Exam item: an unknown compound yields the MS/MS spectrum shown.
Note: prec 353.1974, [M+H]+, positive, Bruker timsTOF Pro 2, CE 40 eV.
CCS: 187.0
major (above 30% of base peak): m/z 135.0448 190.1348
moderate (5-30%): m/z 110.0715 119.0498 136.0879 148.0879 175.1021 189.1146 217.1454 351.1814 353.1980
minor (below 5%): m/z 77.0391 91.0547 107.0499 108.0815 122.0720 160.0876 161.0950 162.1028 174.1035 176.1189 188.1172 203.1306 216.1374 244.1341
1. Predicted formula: C20H24N4O2
2. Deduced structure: O=C(O)c1cccc(CN2CC(c3nc(C4CC4)n[nH]3)C(C3CC3)C2)c1
3. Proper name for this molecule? 3-{[(3R,4R)-3-cyclopropyl-4-(3-cyclopropyl-1H-1,2,4-triazol-5-yl)pyrrolidin-1-yl]methyl}benzoic acid
